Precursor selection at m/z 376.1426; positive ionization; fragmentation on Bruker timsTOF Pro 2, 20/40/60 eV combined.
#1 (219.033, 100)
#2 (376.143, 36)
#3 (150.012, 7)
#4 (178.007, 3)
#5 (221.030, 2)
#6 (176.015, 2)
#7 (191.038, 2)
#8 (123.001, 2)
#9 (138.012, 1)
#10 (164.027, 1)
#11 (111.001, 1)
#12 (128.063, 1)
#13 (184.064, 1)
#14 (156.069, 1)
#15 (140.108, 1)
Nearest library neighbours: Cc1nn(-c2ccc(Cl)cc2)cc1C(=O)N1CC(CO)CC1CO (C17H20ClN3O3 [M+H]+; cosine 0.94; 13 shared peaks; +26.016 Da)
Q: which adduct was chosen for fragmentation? [M+H]+
Neutral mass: 375.1350
What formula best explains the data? C19H22ClN3O3
Annotated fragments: 219.033 C11H8ClN2O+
Proposed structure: Cc1nn(-c2ccc(Cl)cc2)cc1C(=O)N1CCCC(CCC(=O)O)C1
